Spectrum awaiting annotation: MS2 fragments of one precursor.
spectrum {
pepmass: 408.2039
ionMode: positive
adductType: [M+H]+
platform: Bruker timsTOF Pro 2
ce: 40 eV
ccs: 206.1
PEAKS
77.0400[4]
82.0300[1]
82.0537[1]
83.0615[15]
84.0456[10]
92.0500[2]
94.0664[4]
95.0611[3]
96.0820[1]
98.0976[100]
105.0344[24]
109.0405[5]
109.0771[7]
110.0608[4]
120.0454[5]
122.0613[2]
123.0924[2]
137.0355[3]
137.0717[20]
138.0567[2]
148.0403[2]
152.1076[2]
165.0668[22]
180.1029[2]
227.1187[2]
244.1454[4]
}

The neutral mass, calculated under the [M+H]+ assumption, is 408.2039 - 1.0073 = 407.1966 Da.
Q: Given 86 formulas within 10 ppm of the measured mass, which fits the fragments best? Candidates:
C19H26FN5O4 -0.6 ppm, 100%
C20H30N3O4P -1.9 ppm, 100%
C22H25N5O3 +2.2 ppm, 100%
C21H30ClN3O3 -2.3 ppm, 100%
Tie-break: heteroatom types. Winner C22H25N5O3 (+2.2 ppm, RDBE 13); runner-up C19H26FN5O4 needs more element kinds.
Which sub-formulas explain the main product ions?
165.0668 C8H9N2O2+, loss of C14H17N3O
137.0717 C7H9N2O+, loss of C15H17N3O2
105.0344 C7H5O+, loss of C15H21N5O2
98.0976 C6H12N+, loss of C16H14N4O3
83.0615 C4H7N2+, loss of C18H19N3O3
Q: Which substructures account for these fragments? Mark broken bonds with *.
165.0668 *C(=O)CCc1nc(C2CC2)no1
137.0717 *CCc1nc(C2CC2)no1
98.0976 *C1CCCCCN1*
Annotation: O=C(CCc1nc(C2CC2)no1)N1CCCCCC1c1noc(-c2ccccc2)n1, C22H25N5O3
